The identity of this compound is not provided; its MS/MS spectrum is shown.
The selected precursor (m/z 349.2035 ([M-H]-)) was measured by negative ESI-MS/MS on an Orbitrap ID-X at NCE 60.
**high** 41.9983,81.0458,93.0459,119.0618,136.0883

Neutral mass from [M-H]-: 349.2035 + 1.0073 = 350.2108 Da.
Formula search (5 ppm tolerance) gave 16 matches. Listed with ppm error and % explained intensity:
C21H26N4O +0.3 ppm, 100%
C11H24F2N10O +1.5 ppm, 100%
C18H27FN4O2 -2.9 ppm, 100%
Tie-break: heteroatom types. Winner C21H26N4O (+0.3 ppm, RDBE 11); runner-up C11H24F2N10O needs more element kinds.
Diagnostic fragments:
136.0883 C7H10N3-, loss of C14H15NO
119.0618 C7H7N2-, loss of C14H18N2O
93.0459 C5H5N2-, loss of C16H20N2O
81.0458 C4H5N2-, loss of C17H20N2O
41.9983 CNO-, loss of C20H25N3; cyanate
These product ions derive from O=C(NC1CCc2nc[nH]c2C1)NC1C2CCC1Cc1ccccc1C2, molecular formula C21H26N4O.
